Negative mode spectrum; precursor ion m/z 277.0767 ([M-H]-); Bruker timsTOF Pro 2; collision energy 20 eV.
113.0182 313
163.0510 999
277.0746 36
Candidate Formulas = C12H14N4O2S (+0.8 ppm), C12H11F5N2 (-0.9 ppm), C9H12F6N2O (-5.1 ppm); 37 CHNOPSFCl formulas within 10 ppm
Formula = C12H14N4O2S
Precursor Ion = C12H13N4O2S-
Fragments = 163.0510 C8H7N2O2-; 113.0182 C4H5N2S-
Rdbe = 8
Groups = amide, thiazole, pyrimidine
Smiles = Cc1csc(NC(=O)Cc2c(C)nc(C)[nH]c2=O)n1
